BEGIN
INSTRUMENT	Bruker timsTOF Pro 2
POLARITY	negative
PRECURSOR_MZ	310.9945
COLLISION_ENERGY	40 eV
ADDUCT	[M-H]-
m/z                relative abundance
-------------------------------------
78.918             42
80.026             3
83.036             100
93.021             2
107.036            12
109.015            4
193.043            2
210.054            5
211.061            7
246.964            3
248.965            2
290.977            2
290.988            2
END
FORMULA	C11H10BrFN4O
PRECURSOR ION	C11H9BrFN4O-
GROUPS	amide, benzene ring, aryl fluoride, aryl bromide
SMILES	c1cc(CCC(=O)Nc2nnc[nH]2)c(F)cc1Br
